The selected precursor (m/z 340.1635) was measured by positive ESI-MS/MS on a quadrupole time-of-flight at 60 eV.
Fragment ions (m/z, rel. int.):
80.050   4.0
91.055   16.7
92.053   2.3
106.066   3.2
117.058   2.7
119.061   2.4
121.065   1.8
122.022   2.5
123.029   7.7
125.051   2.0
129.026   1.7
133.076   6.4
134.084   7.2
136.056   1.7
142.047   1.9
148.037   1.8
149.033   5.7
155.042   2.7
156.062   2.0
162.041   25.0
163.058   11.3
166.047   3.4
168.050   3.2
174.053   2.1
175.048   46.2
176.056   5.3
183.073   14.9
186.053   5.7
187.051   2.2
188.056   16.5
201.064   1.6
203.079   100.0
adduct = [M+H]+
precursor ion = C17H21F3N3O+
diagnostic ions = 91.055 = benzyl/tropylium
formula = C17H20F3N3O
rdbe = 8
smiles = COc1ccccc1CNCc1c(C(F)(F)F)nc2n1CCCC2
